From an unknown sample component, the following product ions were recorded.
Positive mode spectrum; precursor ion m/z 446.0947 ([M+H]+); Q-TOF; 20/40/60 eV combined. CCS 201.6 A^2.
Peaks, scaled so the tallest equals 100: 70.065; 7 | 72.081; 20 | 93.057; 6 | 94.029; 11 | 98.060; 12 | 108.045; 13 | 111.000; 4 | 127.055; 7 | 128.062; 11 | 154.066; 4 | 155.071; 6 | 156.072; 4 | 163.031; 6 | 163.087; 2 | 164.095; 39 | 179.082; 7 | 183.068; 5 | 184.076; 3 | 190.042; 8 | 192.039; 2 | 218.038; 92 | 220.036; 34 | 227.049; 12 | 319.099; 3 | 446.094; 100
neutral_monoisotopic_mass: 445.0863. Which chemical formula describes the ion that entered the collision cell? C21H21ClN3O4S+. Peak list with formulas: 218.038 C10H8N3OS+, 190.042 C11H9ClN+, 108.045 C6H6NO+, 98.060 C5H8NO+, 94.029 C5H4NO+, 93.057 C6H7N+, 72.081 C4H10N+, 70.065 C4H8N+. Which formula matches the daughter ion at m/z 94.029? C5H4NO+. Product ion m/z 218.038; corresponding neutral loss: C11H13ClO3. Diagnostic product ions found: 70.065 = pyrrolinium (proline/pyrrolidine immonium). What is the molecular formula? C21H20ClN3O4S. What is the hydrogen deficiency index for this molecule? 13. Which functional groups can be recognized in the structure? amide, aniline nitrogen, sulfonamide, benzene ring, pyrrolidine, aryl chloride. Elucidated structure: O=C(c1cc(S(=O)(=O)Nc2ccc(Oc3ccccc3Cl)cc2)c[nH]1)N1CCCC1. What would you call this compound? N-[4-(2-chlorophenoxy)phenyl]-5-(pyrrolidine-1-carbonyl)-1H-pyrrole-3-sulfonamide.
